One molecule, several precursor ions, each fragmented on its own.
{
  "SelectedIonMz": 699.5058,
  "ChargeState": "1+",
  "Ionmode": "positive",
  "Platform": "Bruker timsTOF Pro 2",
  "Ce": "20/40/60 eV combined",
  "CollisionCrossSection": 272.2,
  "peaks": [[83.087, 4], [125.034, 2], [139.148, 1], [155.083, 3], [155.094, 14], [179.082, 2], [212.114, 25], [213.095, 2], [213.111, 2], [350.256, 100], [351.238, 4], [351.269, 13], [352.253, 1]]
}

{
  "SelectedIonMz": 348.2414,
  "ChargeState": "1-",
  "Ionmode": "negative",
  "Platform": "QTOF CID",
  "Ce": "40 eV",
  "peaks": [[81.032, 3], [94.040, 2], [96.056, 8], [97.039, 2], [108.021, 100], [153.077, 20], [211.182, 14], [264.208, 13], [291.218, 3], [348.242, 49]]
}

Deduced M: 349.2493 from 699.5058 as [2M+H]+, 349.2487 from 348.2414 as [M-H]-.
{"formula": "C18H31N5O2", "fragments": "from the [M-H]- precursor, 211.182 C12H23N2O-; 153.077 C6H9N4O-; 108.021 C4H2N3O-; 96.056 C4H6N3-", "smiles": "CNC(=O)Cn1cc(NC(=O)CNC2CCCCC2C(C)(C)C)cn1"}
